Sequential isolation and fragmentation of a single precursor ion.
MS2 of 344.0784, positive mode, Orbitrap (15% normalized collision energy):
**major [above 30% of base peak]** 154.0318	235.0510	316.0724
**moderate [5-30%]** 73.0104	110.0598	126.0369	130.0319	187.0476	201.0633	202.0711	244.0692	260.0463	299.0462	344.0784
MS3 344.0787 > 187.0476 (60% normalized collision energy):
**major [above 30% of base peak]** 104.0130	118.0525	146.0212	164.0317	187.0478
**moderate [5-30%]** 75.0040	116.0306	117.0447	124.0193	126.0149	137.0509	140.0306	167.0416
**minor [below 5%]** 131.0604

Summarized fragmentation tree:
C13H13F3N5OS+ -(C5H7N3OS)-> C8H6F3N2+
Q: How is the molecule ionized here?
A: [M+H]+
Q: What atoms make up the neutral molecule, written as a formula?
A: C13H12F3N5OS
Q: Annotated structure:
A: Cc1nnsc1C(=O)NC1CN(c2cc(C(F)(F)F)ccn2)C1
